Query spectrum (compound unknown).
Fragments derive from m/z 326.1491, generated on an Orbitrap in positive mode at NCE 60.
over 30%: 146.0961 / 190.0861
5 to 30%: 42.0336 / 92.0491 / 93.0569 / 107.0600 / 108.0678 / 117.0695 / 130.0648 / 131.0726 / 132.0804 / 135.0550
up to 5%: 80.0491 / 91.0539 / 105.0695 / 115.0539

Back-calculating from [M+H]+, 326.1491 - 1.0073 yields a neutral mass of 325.1418 Da.
Neutral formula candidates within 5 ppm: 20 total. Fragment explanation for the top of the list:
C13H20ClN7O +0.1 ppm, 100%
C12H20N7O2P +0.7 ppm, 100%
C18H19N3O3 -2.5 ppm, 100%
Coverage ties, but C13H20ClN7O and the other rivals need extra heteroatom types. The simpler C18H19N3O3 is right (-2.5 ppm; RDBE 11).
Which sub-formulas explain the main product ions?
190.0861 C11H12NO2+, loss of C7H8N2O
146.0961 C10H12N+, loss of C8H8N2O3
131.0726 C9H9N+, loss of C9H11N2O3
108.0678 C6H8N2+, loss of C12H12NO3
107.0600 C6H7N2+, loss of C12H13NO3
Annotated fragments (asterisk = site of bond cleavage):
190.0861 *C1c2ccccc2CCN1C(=O)OC
131.0726 *C1c2ccccc2CCN1*
108.0678 *NCc1ccncc1
107.0600 *NCc1ccncc1
Candidate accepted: COC(=O)N1CCc2ccccc2C1C(=O)NCc1ccncc1, C18H19N3O3.
